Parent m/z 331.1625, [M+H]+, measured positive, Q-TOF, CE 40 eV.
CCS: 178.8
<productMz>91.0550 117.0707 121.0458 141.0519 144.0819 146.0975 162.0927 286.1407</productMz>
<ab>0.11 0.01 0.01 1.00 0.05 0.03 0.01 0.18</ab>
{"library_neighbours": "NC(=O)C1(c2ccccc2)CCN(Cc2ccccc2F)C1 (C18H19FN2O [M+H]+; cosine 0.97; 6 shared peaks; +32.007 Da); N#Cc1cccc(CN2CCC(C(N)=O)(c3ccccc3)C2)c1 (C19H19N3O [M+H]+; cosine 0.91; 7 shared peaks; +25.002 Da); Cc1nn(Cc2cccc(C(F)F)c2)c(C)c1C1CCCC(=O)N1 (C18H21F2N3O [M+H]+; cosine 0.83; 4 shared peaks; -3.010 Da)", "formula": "C19H20F2N2O", "fragments": "286.1407 C18H18F2N+; 141.0519 C8H7F2+", "neutral_losses": "CH3NO (formamide (or NH3 + CO)) to 286.1407", "smiles": "NC(=O)C1(c2ccccc2)CCN(Cc2ccc(C(F)F)cc2)C1"}
